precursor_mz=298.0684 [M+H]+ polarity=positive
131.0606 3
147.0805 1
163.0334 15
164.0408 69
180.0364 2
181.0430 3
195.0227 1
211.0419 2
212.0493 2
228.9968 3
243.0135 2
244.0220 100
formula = C12H15N3O2S2
precursor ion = C12H16N3O2S2+
smiles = Cn1c(SCC2CC2)nc2cc(S(N)(=O)=O)ccc21
instrument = Bruker timsTOF Pro 2
collision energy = 40 eV
ccs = 169.9
